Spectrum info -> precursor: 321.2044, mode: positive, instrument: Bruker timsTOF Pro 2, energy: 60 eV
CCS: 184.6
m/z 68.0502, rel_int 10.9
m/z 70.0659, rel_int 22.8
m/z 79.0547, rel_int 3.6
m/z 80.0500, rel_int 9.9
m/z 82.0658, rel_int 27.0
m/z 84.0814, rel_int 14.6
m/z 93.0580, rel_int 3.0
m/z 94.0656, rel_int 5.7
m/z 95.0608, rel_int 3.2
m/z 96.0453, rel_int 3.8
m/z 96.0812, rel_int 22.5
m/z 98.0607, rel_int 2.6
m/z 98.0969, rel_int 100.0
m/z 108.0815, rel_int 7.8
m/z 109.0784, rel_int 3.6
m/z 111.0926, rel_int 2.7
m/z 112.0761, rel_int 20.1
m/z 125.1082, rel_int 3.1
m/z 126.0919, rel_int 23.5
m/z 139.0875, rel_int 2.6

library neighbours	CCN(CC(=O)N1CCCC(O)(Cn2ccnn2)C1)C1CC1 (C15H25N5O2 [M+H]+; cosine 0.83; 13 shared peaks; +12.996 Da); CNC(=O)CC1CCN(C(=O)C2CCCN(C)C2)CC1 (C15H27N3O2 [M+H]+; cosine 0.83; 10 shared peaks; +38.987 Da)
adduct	[M+H]+
formula	C15H24N6O2
diagnostic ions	84.0814 = tetrahydropyridinium (piperidine type)
smiles	CCN1CCCC(N2CC(NC(=O)Cc3cnnn3C)C2)C1=O
name	N-[1-(1-ethyl-2-oxopiperidin-3-yl)azetidin-3-yl]-2-(1-methyl-1H-1,2,3-triazol-5-yl)acetamide
